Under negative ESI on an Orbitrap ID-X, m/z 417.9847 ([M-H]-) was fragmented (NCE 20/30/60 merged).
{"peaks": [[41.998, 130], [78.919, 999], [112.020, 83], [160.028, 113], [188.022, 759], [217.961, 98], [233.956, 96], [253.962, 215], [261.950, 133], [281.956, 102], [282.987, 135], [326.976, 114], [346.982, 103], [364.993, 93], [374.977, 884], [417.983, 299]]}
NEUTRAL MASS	418.9917
FORMULA	C17H11BrFN3O4
SMILES	O=C1CC2(C(=O)N1)C(=O)N(Cc1ccc(Br)cc1F)C(=O)c1cccn12
NAME	Ranirestat
